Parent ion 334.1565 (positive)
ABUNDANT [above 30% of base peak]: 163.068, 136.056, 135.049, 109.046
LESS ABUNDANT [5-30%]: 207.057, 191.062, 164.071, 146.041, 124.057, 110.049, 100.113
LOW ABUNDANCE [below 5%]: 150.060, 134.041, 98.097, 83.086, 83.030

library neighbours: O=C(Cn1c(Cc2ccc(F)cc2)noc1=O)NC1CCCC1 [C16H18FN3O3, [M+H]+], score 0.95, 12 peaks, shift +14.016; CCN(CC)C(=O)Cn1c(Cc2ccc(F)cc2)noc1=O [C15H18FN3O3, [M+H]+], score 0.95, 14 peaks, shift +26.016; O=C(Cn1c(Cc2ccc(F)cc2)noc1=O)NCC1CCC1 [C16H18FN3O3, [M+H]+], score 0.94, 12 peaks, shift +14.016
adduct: [M+H]+
formula: C17H20FN3O3
smiles: O=C(Cn1c(Cc2ccc(F)cc2)noc1=O)N1CCCCC1C
instrument: Bruker timsTOF Pro 2
collision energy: 40 eV
ccs: 170.4
